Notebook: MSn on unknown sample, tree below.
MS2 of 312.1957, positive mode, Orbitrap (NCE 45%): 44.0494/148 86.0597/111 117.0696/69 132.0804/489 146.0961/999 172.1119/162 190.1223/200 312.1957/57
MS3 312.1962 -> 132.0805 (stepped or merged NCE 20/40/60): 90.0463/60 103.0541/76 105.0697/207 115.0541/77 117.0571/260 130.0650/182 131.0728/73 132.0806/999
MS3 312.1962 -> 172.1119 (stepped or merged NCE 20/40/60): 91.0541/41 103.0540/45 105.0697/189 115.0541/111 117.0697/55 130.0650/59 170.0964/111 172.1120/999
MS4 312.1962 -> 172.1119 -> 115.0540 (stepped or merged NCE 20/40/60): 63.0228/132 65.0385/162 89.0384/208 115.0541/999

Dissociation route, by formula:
C20H26NO2+ -(C11H16O2)-> C9H10N+
C20H26NO2+ -(C8H12O2)-> C12H14N+ -(C3H7N)-> C9H7+
Precursor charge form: [M+H]+. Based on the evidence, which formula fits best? C20H25NO2. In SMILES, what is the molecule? Cc1cccc(C)c1OCC(O)CN1CCc2ccccc2C1.
